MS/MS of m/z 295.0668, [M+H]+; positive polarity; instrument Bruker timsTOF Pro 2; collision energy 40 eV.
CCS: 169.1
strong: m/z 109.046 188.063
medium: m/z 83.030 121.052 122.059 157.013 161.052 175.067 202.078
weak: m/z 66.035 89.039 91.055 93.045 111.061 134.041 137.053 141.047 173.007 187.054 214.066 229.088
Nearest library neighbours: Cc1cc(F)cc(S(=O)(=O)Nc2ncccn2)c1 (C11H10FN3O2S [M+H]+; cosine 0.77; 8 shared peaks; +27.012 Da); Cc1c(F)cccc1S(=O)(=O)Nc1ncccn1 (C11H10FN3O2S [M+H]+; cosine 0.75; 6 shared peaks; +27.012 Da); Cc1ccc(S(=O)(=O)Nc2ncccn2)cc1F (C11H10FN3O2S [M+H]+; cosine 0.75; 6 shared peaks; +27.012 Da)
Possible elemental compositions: C12H11FN4O2S (+2.9 ppm), C11H13ClF2N2O3 (+4.2 ppm), C11H15FO6S (+7.4 ppm); 56 CHNOPSFCl formulas within 10 ppm
Based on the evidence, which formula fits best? C12H11FN4O2S
So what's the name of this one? N-(4-cyano-3-methyl-1H-pyrazol-5-yl)-3-fluoro-4-methylbenzene-1-sulfonamide
Putative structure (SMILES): C(#N)c1c(C)n[nH]c1NS(=O)(=O)c1ccc(C)c(F)c1
